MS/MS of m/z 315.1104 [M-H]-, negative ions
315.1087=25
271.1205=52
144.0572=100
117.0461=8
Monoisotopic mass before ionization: 316.1172
What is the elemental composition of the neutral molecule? C15H16N4O4
Neutral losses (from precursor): CO2 (carbon dioxide) to 271.1205
Translate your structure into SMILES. O=C(O)CC1COCCN1C(=O)c1ncn(-c2ccccc2)n1
Which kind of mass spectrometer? Bruker timsTOF Pro 2
Collision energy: 20 eV
CCS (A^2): 183.8
